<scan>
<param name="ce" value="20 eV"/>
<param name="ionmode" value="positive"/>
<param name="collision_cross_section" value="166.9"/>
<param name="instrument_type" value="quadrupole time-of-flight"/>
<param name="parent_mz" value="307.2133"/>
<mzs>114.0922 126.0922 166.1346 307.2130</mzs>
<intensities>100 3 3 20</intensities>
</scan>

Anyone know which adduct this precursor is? [M+H]+. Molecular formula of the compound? C16H26N4O2. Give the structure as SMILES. CC(C(=O)N1CCCCC1Cn1cccn1)N1CCOCC1.
